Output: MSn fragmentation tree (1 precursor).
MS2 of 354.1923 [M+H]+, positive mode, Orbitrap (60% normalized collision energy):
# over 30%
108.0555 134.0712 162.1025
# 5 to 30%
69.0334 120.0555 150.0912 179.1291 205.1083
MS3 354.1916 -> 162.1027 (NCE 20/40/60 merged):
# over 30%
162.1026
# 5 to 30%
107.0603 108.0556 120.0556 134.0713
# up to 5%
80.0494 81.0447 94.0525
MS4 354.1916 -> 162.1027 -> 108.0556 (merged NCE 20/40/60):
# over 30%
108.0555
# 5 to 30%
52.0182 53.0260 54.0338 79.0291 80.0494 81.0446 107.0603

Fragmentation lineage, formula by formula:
C19H24N5O2+ -(C10H12N2O2)-> C9H12N3+ -(C4H6)-> C5H6N3+
- Proposed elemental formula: C19H23N5O2
- Propose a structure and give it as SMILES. C1(c2cccnc2)OCCC1C(=O)NC1CCCN(c2cccnn2)C1
